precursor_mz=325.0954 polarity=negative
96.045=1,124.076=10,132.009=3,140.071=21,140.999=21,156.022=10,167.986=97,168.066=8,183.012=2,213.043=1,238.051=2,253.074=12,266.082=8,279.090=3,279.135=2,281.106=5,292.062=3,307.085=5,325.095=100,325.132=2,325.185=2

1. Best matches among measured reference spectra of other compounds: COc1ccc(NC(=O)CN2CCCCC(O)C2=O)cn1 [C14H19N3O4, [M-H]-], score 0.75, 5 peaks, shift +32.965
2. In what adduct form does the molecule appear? [M-H]-
3. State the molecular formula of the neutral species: C15H19ClN2O4
4. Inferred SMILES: CC1(C(=O)O)CCCN1CC(=O)Nc1ccc(OC)c(Cl)c1
5. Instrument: Orbitrap ID-X
6. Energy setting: NCE 20/30/60 merged
